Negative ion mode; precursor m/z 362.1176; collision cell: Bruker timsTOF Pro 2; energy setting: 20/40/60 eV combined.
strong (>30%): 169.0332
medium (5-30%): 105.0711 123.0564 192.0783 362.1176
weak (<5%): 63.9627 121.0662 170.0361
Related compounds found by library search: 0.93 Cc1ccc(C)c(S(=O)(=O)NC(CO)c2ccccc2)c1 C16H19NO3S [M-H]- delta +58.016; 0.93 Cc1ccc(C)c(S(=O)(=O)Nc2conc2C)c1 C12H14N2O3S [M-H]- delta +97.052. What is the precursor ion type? [M-H]-. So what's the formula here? C17H21N3O4S. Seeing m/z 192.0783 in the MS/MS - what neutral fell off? C8H10O2S. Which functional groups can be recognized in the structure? amide; sulfonamide; benzene ring; pyridine. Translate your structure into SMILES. Cc1ccc(NC(=O)CN(C)S(=O)(=O)c2ccc(C)c(C)c2)c(O)n1.
